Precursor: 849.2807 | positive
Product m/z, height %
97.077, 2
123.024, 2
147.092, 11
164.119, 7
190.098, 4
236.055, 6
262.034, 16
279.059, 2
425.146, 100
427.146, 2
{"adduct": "[2M+H]+", "formula": "C22H21FN4O2S", "smiles": "Cc1cc(NC(=O)c2cccc(F)c2)sc1C(=O)NCCc1cnc(C2CC2)nc1", "instrument": "Bruker timsTOF Pro 2", "collision_energy": "60 eV", "ccs": "275.0"}
